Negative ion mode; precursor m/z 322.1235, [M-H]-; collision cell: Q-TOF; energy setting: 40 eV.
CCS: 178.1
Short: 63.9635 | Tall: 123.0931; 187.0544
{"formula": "C15H21N3O3S", "fragments": "187.0544 C7H11N2O2S-, 123.0931 C7H11N2-", "smiles": "C(C)(C)Cn1cnc(S(=O)(=O)NC(CO)c2ccccc2)c1"}
